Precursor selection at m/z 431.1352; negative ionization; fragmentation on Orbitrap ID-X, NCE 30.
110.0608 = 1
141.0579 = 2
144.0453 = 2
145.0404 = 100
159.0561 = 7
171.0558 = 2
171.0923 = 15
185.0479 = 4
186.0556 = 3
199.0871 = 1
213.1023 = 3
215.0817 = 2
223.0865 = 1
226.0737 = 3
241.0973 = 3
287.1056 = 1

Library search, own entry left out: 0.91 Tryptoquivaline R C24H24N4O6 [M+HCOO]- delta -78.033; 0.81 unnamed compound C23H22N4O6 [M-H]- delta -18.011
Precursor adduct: [M-H]-
MolecularFormula: C23H20N4O5
Count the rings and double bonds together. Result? 16
Class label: Organic acids and derivatives > Carboxylic acids and derivatives > Amino acids, peptides, and analogues
Natural-product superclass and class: Alkaloids; Anthranilic acid alkaloids; Quinazoline alkaloids
Groups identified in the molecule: lactone, lactam, benzene ring, pyrimidine
Putative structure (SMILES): CC1(C)C(=O)N2c3ccccc3C3(CC(n4cnc5ccccc5c4=O)C(=O)O3)C2N1O
Identify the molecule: Tryptoquivaline G
Genus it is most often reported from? Aspergillus
